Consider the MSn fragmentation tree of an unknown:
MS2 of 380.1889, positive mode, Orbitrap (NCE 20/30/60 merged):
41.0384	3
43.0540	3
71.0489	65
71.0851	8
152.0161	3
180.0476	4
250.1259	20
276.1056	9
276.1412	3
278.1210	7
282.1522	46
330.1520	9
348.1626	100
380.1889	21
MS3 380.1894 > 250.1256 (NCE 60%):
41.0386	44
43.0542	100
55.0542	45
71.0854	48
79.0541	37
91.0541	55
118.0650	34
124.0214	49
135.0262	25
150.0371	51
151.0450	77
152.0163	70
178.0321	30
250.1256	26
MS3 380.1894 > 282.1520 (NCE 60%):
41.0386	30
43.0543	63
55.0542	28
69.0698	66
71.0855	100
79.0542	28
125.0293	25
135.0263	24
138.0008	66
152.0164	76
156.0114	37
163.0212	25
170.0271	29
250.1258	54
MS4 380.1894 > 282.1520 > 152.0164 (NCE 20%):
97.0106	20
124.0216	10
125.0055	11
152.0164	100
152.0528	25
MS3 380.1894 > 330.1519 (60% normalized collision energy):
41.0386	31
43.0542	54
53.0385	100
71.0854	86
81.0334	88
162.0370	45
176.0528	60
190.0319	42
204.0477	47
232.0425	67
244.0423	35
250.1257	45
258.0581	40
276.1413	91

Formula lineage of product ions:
C20H30NO4S+ -(C6H10O3)-> C14H20NOS+
C20H30NO4S+ -(C5H6O2)-> C15H24NO2S+ -(C8H18O)-> C7H6NOS+
C20H30NO4S+ -(CH6O2)-> C19H24NO2S+
- What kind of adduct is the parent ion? [M+H]+
- Elemental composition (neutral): C20H29NO4S
- Structure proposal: C1Cc2c(sc(NC(=O)C3CCCO3)c2C(=O)OC)CC1C(C)(C)CC
